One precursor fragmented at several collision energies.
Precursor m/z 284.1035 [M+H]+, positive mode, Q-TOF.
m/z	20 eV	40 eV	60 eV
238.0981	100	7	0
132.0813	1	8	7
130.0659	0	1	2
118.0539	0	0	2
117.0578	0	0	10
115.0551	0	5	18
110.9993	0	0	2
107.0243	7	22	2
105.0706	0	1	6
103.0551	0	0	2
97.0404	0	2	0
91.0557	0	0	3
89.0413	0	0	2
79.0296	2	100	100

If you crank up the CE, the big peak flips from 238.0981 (C14H12N3O+) to 79.0296 (C4H3N2+).
Major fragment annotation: 238.0981 C14H12N3O+; 117.0578 C8H7N+; 115.0551 C9H7+; 107.0243 C5H3N2O+; 79.0296 C4H3N2+. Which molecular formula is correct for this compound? C15H13N3O3. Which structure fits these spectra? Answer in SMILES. c12ccccc1CCN(C(=O)c1cnccn1)C2C(=O)O.
